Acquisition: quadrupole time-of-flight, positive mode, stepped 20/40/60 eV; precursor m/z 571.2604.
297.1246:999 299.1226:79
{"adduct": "[2M+Na]+", "neutral_mass": "274.1351", "formula": "C12H22N2O3S", "fragments": "297.1246 C12H22N2NaO3S+"}
